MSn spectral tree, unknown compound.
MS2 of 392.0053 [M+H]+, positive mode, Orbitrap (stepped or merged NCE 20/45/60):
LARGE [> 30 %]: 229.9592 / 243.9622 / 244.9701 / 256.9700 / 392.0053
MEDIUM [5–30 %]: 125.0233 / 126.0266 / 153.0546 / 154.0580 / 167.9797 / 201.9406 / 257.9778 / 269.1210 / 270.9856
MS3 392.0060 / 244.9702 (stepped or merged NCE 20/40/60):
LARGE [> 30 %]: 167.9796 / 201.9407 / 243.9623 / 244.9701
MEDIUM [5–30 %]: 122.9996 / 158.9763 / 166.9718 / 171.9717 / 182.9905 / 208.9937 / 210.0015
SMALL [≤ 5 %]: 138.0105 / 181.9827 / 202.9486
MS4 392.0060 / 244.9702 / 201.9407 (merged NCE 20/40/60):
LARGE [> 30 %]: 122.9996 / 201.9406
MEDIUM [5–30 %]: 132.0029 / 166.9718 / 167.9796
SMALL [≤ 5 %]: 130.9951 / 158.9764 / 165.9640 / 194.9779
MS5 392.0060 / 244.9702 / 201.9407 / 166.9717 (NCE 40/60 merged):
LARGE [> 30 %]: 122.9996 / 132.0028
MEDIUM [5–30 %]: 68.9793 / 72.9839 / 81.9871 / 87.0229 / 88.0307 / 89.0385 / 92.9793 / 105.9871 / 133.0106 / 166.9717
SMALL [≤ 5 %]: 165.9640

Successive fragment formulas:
C14H16Cl2N3O2S2+, minus C5H9NO2S gives C9H7Cl2N2S+, minus CH3N2 gives C8H4Cl2S+, minus Cl gives C8H4ClS+
Formula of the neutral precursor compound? C14H15Cl2N3O2S2. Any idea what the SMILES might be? CS(=O)(=O)N1CCN(c2nc(-c3ccc(Cl)cc3Cl)cs2)CC1.
